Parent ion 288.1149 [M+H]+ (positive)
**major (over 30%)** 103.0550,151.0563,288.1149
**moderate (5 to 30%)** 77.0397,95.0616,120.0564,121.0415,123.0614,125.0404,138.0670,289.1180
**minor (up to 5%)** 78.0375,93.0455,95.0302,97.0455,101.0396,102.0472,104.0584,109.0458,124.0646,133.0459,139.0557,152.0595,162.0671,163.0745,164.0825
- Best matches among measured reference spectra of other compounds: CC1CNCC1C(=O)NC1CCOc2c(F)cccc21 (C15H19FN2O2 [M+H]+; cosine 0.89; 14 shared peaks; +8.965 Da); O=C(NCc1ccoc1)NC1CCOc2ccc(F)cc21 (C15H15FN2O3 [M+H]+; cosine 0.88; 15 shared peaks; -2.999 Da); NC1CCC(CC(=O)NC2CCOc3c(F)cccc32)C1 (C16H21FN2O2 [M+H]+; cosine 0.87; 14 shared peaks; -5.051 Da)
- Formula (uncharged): C15H14FN3O2
- Calculate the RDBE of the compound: 10
- functional_groups: amide; benzene ring; aryl fluoride
- So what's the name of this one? N-(6-fluoro-3,4-dihydro-2H-1-benzopyran-3-yl)-6-methylpyridazine-3-carboxamide
- Candidate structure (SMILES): Cc1ccc(C(=O)NC2COc3ccc(F)cc3C2)nn1
- Instrument: Bruker timsTOF Pro 2
- CE: stepped 20/40/60 eV
- Collision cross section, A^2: 173.3
